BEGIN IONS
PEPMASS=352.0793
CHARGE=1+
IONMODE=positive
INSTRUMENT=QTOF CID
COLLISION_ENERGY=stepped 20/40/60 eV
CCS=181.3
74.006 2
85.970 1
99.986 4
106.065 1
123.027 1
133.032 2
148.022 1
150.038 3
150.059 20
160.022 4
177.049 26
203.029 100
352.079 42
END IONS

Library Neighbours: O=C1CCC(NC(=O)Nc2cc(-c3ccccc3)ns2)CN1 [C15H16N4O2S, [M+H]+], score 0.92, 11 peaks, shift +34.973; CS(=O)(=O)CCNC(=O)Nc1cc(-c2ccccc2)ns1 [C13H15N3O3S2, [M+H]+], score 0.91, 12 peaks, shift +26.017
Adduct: [M+H]+
Neutral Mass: 351.0711
Candidate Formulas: C11H18Cl2F3N3O2 (-2.3 ppm), C15H17N3O3S2 (+2.5 ppm), C11H17ClF3NO6 (+6.8 ppm); 108 CHNOPSFCl formulas within 10 ppm
Formula: C15H17N3O3S2
Precursor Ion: C15H18N3O3S2+
Fragments: 203.029 C10H7N2OS+; 177.049 C9H9N2S+; 150.059 C5H12NO2S+
Name: 3-[(1-methanesulfonylcyclopropyl)methyl]-1-(3-phenyl-1,2-thiazol-5-yl)urea
Smiles: CS(=O)(=O)C1(CNC(=O)Nc2cc(-c3ccccc3)ns2)CC1
